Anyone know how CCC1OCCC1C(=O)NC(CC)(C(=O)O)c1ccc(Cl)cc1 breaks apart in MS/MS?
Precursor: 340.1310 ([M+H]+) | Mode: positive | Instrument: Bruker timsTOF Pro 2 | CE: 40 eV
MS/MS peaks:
Dominant [>30%] at m/z 141.0109 [C7H6ClO+] / 168.0580 [C9H11ClN+].
Intermediate [5-30%] at m/z 69.0338 [C4H5O+] / 77.0392 [C6H5+] / 91.0547 [C7H7+] / 113.0156 [C6H6Cl+] / 115.0546 [C9H7+] / 116.0625 [C9H8+] / 125.0161 [C7H6Cl+] / 151.0314 [C9H8Cl+] / 169.0420 [C9H10ClO+].
Minor [<5%] at m/z 126.0919 [C7H12NO+] / 127.0763 [C7H11O2+] / 197.0374 [C10H10ClO2+].
